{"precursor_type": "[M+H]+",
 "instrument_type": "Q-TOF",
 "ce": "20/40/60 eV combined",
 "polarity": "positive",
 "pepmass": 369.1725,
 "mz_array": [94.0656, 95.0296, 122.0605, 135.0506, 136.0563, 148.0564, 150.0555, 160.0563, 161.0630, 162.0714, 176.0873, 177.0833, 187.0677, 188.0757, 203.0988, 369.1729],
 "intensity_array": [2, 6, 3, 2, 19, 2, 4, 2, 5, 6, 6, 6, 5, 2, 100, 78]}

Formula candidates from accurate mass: C21H25N2O2P (-0.4 ppm), C14H29ClN4O3S (+0.9 ppm), C20H21FN4O2 (+1.0 ppm), C16H17FN10 (+8.3 ppm), C12H22F2N6O5 (+8.8 ppm); 71 CHNOPSFCl formulas within 10 ppm. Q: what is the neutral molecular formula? C20H21FN4O2. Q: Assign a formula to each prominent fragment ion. 203.0988 C12H12FN2+; 187.0677 C11H8FN2+; 177.0833 C10H10FN2+; 150.0555 C8H8NO2+; 95.0296 C6H4F+. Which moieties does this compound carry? amide; benzene ring; pyrazole; aryl fluoride. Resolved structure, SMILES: Cc1c(C(C)NC(=O)c2onc3c2CCCC3)cnn1-c1ccc(F)cc1. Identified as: N-{1-[1-(4-fluorophenyl)-5-methyl-1H-pyrazol-4-yl]ethyl}-4,5,6,7-tetrahydro-2,1-benzoxazole-3-carboxamide.
